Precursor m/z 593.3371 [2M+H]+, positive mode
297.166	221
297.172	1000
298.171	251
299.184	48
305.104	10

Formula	C17H20N4O
Fragments	297.172 C17H21N4O+
Rdbe	10
Instrument	Bruker timsTOF Pro 2
Collision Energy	20 eV
Ccs	230.7
